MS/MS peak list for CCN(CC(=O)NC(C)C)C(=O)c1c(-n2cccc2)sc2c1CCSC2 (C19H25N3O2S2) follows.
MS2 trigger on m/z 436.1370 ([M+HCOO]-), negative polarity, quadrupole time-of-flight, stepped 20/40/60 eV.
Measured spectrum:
strong (>30%): 390.131 220.026
medium (5-30%): 238.037 208.998 192.049 174.038 169.098
weak (<5%): 323.088 289.102 204.048 186.038 140.059
